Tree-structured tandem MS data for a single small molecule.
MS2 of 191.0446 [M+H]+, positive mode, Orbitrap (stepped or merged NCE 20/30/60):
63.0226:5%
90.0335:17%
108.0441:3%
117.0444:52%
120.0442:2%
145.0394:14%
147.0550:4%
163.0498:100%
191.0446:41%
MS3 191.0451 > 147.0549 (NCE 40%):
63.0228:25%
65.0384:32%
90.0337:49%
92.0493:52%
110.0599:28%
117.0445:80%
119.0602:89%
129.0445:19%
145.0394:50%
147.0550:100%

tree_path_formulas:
C9H7N2O3+ -(CO2)-> C8H7N2O+
Formula	C9H6N2O3
Smiles	O=C(O)c1ccc2c(=O)[nH]ccc2n1
